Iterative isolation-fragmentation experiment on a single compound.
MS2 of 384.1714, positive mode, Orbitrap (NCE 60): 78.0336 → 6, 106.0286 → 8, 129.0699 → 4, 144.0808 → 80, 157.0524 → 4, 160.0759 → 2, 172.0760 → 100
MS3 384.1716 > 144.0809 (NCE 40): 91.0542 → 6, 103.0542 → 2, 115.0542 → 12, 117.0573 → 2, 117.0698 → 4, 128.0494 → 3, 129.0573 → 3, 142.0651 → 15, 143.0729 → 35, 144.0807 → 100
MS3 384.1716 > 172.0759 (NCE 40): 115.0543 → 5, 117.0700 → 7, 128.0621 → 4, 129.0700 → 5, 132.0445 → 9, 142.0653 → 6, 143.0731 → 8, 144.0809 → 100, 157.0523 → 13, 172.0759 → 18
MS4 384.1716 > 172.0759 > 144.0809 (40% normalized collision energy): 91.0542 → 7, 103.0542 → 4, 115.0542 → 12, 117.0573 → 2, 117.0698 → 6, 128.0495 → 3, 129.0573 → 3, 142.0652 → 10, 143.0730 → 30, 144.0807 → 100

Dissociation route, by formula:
C24H22N3O2+ -(C14H12N2O2)-> C10H10N+
C24H22N3O2+ -(C13H12N2O)-> C11H10NO+ -(CO)-> C10H10N+
{"adduct": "[M+H]+", "formula": "C24H21N3O2", "smiles": "O=C(c1cccnc1)N(Cc1cc2cccc(C)c2[nH]c1=O)c1ccccc1C"}
